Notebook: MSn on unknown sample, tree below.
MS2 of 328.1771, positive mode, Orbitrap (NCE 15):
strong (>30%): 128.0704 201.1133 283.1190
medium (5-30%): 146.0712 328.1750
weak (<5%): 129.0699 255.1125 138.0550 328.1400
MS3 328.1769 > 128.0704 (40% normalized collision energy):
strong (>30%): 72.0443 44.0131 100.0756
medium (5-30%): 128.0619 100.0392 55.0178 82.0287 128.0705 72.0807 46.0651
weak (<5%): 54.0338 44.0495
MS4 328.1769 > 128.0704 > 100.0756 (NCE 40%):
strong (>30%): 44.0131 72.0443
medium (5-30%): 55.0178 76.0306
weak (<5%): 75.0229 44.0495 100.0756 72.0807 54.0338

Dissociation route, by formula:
C17H22N5O2+ -(C11H12N4)-> C6H10NO2+ -(CO)-> C5H10NO+
Q: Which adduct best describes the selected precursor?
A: [M+H]+
Q: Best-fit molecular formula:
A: C17H21N5O2
Q: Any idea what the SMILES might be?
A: CCNC(=O)CCC(=O)N1CC(n2cc(-c3ccccc3)nn2)C1
